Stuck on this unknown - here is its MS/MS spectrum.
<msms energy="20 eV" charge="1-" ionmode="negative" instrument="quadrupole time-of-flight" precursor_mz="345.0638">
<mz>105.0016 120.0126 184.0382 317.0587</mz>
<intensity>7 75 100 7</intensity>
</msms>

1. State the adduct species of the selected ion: [M-H]-
2. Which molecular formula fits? C13H13F3N4O2S
3. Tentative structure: c1ccc(-n2cc(CNS(=O)(=O)C3CC3)nn2)c(C(F)(F)F)c1
